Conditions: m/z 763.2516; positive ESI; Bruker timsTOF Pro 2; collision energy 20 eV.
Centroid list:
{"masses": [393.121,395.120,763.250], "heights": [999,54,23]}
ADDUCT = [2M+Na]+
FORMULA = C18H19ClN6O
